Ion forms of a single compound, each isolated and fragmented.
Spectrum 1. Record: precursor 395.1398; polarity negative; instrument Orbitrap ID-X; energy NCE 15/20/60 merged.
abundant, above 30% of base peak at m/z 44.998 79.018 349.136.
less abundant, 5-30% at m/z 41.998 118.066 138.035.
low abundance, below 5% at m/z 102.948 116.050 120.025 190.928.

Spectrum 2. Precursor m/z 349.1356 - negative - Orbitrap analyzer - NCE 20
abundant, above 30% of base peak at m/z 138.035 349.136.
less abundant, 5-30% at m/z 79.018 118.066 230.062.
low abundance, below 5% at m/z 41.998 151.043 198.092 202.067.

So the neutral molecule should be 350.1416 from 395.1398 as [M+HCOO]-; 350.1429 from 349.1356 as [M-H]-.
Which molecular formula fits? C21H19FN2O2. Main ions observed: from the [M-H]- precursor, 198.092 C13H12NO-; 118.066 C8H8N-; 79.018 C5H3O-; 41.998 CNO-. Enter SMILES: O=C(NCC(c1ccco1)N1CCc2ccccc21)c1cccc(F)c1.
